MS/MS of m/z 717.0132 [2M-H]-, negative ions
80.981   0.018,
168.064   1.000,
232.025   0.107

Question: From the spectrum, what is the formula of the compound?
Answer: C14H11F2NO4S2
Question: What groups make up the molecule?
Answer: carboxylic acid, aniline nitrogen, sulfonamide, benzene ring, thiophene, aryl fluoride
Question: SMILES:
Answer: O=C(O)c1csc(S(=O)(=O)N2CCCc3c(F)cc(F)cc32)c1
Question: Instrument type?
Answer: Bruker timsTOF Pro 2
Question: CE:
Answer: 60 eV
Question: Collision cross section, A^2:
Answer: 238.1
